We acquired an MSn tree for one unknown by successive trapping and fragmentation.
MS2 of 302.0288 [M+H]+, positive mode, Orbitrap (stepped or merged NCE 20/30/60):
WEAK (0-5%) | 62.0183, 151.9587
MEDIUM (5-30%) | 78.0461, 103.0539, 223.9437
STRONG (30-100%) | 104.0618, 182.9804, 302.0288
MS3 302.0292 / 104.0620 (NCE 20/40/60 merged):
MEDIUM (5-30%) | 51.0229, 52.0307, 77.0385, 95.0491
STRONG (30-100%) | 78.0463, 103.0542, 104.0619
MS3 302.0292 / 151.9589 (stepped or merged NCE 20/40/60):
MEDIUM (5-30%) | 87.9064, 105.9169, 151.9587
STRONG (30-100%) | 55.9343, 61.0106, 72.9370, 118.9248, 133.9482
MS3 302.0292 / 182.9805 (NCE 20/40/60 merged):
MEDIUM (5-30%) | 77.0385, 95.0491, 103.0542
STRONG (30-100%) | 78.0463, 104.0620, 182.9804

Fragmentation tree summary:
C14H13BrN3+, minus C6H5BrN3 gives C8H8+
C14H13BrN3+, minus C6H5N3 gives C8H8Br+
- Composition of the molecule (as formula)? C14H12BrN3
- Identified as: 2-{[2-(4-bromophenyl)ethyl]amino}pyridine-3-carbonitrile
- Canonical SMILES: n1cccc(C#N)c1NCCc1ccc(Br)cc1
